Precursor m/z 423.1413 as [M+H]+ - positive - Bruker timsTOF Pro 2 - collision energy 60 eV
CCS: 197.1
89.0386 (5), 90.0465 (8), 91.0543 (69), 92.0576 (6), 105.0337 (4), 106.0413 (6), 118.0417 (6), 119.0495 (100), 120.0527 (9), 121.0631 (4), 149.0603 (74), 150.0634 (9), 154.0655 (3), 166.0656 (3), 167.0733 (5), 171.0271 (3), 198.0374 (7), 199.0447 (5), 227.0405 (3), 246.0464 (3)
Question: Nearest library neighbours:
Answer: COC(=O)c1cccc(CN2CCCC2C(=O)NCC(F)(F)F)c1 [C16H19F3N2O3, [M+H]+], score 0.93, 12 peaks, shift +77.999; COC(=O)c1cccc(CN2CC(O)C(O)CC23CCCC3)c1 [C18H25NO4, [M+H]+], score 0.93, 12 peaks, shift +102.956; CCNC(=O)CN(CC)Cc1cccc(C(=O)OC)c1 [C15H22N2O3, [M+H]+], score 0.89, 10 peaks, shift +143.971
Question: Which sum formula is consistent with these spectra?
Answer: C20H26N2O4S2
Question: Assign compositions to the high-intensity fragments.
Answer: 198.0374 C12H8NS+; 149.0603 C9H9O2+; 119.0495 C8H7O+; 91.0543 C7H7+; 90.0465 C7H6+
Question: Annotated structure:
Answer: COC(=O)c1cccc(CSc2ccc(S(=O)(=O)N(C(C)C)C(C)C)cn2)c1
